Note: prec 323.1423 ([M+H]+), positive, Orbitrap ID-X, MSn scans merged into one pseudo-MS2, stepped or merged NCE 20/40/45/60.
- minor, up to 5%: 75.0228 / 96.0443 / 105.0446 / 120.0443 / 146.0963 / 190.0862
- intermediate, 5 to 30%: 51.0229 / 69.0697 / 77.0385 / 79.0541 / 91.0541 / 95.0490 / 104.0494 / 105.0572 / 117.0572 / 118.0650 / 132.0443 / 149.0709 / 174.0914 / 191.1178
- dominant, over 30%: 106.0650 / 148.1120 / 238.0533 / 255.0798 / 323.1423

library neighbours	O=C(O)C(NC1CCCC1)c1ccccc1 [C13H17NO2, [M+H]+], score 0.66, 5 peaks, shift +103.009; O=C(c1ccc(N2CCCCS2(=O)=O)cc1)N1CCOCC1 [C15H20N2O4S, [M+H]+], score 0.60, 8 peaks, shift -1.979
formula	C16H22N2O3S
fragments	255.0798 C11H15N2O3S+, 238.0533 C11H12NO3S+, 149.0709 C8H9N2O+, 148.1120 C10H14N+, 132.0443 C8H6NO+, 106.0650 C7H8N+, 77.0385 C6H5+, 51.0229 C4H3+
smiles	O=C(NC1CCCC1)c1ccc(N2CCCCS2(=O)=O)cc1
name	N-cyclopentyl-4-(1,1-dioxido-1,2-thiazinan-2-yl)benzamide
